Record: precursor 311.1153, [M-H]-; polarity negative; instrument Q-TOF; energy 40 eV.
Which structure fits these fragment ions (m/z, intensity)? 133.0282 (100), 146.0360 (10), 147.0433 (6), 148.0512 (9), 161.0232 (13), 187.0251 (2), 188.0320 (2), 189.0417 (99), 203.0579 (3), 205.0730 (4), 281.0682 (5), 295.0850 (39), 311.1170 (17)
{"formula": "C16H16N4O3", "smiles": "c1(=O)[nH]c2cc(C(=O)N(C)Cc3cccc(OC)c3)cnc2[nH]1", "name": "N-[(3-methoxyphenyl)methyl]-N-methyl-2-oxo-1H,2H,3H-imidazo[4,5-b]pyridine-6-carboxamide"}
